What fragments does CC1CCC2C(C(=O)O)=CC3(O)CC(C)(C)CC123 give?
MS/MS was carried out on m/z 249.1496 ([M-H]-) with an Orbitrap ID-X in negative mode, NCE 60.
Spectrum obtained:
dominant, > 30 %:
159.118 [C12H15-],187.149 [C14H19-]
intermediate, 5–30 %:
121.066 [C8H9O-],189.128 [C13H17O-],205.159 [C14H21O-]
minor, ≤ 5 %:
44.998 [CHO2-],71.050 [C4H7O-],111.082 [C7H11O-],131.087 [C10H11-],163.113 [C11H15O-],171.118 [C13H15-],231.138 [C15H19O2-]
